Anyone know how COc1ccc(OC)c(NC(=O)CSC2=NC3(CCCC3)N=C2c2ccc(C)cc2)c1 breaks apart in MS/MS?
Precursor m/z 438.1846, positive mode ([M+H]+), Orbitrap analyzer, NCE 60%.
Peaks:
94.0651,6% = C6H8N+
118.0652,6% = C8H8N+
184.1123,9% = C13H14N+
203.0639,41% = C11H11N2S+
211.1233,8% = C14H15N2+
215.0641,8% = C12H11N2S+
216.0718,10% = C12H12N2S+
224.1311,52%
243.0953,100% = C14H15N2S+
244.1031,75% = C14H16N2S+
257.1109,20% = C15H17N2S+
285.1063,7% = C16H17N2OS+
